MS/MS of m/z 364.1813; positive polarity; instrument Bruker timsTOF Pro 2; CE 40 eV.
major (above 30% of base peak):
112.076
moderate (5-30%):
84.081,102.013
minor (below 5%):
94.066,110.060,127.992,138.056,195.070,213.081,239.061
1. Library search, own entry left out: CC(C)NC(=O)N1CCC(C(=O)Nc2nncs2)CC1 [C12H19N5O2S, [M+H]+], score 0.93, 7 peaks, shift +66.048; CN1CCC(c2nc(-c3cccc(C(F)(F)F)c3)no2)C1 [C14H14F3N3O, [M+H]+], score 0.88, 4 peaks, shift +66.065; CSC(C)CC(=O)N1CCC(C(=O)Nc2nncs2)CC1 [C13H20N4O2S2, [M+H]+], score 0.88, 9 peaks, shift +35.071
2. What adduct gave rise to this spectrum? [M+H]+
3. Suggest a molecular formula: C17H25N5O2S
4. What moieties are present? amide, urea, piperidine
5. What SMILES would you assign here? O=C(Nc1nncs1)C1CCN(C(=O)NCC2CC3CCC2C3)CC1
